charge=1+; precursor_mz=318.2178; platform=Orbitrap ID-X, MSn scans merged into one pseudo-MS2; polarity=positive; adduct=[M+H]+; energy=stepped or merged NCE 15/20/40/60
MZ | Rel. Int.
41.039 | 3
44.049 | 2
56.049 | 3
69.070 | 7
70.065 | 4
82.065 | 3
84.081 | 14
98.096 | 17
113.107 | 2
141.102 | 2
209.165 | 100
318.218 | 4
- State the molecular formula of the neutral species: C18H27N3O2
- Compound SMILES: Cc1cccnc1OCC1CCN(C2CCCCNC2=O)CC1
